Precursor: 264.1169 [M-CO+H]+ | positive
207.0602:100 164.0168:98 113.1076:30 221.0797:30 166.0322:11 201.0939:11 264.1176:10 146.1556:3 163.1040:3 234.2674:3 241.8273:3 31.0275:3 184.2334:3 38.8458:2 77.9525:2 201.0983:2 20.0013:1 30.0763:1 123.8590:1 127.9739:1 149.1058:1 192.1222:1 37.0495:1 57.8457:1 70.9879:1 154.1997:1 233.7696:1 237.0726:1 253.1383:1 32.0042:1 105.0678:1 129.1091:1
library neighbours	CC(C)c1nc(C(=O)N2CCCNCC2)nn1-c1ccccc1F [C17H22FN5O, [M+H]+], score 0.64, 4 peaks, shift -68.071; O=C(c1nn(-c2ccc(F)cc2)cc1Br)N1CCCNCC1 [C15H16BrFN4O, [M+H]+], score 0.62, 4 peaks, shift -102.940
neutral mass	291.1041
candidate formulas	C14H14F5N (-0.4 ppm), C6H19ClFN7OS (+0.4 ppm), C10H20ClF2NO4 (-1.2 ppm), C14H17N3O2S (+1.3 ppm), C11H15F2N3O4 (+5.1 ppm); 36 CHNOPSFCl formulas within 10 ppm
formula	C14H17N3O2S
groups	lactam, tertiary amine, piperazine, furan, thiazole
smiles	CCC1C(=O)NCCN1Cc1csc(-c2ccoc2)n1
instrument	Bruker timsTOF Pro 2
collision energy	stepped 20/40/60 eV
ccs	158.4
